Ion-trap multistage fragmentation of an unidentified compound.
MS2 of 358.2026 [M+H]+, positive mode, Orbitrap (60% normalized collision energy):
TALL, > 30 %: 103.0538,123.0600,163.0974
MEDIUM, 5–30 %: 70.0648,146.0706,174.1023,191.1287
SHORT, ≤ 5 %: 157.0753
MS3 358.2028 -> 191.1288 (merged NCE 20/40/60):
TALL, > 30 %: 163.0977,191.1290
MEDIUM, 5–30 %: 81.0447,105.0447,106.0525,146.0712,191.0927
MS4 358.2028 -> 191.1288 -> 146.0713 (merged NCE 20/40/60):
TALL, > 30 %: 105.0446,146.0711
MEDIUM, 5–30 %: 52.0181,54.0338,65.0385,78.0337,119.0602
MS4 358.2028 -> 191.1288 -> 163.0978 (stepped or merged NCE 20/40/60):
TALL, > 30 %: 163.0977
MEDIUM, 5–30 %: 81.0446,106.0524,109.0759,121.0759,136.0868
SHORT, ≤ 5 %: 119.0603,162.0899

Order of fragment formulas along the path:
C19H25FN5O+ -(C9H10FNO)-> C10H15N4+ -(C2H7N)-> C8H8N3+
C19H25FN5O+ -(C9H10FNO)-> C10H15N4+ -(C2H4)-> C8H11N4+
FORMULA: C19H24FN5O
SMILES: Cc1nc(C(N)=O)nc(N2CCC(NC(C)c3ccccc3F)C2)c1C
